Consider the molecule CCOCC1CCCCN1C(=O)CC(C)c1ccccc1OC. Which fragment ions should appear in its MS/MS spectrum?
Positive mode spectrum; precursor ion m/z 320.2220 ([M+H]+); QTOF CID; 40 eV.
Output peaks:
#Ion m/z	relative abundance	Annotation
77.0390	0.02	C6H5+
79.0544	0.04	C6H7+
98.0971	0.50	C6H12N+
103.0549	0.03	C8H7+
105.0706	0.18	C8H9+
120.0572	0.03	C8H8O+
121.0652	0.02	C8H9O+
135.0813	1.00	C9H11O+
144.1391	0.30	C8H18NO+
